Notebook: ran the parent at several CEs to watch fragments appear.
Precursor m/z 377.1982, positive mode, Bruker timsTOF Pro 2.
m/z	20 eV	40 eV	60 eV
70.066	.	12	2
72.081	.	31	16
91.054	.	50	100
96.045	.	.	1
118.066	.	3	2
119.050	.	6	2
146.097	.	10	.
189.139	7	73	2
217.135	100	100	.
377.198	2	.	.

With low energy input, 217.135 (C13H17N2O+) is the prominent product ion; with high energy input, 91.054 (C7H7+) is.
Precursor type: [M+H]+
Fragment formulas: 217.135 C13H17N2O+, 189.139 C12H17N2+, 91.054 C7H7+, 72.081 C4H10N+, 70.066 C4H8N+
Deduce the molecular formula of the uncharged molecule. C22H24N4O2
Identify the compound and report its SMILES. Cc1ccccc1-c1nc(CN(C)C2CCN(Cc3ccccc3)C2=O)no1
Library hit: 1-benzyl-3-[methyl({[5-(2-methylphenyl)-1,2,4-oxadiazol-3-yl]methyl})amino]pyrrolidin-2-one
